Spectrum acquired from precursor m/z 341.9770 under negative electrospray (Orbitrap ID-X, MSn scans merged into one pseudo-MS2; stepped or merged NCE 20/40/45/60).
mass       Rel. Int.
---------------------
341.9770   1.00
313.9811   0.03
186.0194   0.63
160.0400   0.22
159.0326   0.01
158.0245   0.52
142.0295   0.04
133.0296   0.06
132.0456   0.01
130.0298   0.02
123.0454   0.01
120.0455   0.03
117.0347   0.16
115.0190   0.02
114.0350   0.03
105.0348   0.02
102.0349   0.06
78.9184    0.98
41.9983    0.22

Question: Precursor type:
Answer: [M-H]-
Question: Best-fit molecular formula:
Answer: C16H10BrNO3
Question: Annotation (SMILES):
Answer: O=C(Nc1ccc2oc(=O)ccc2c1)c1cccc(Br)c1
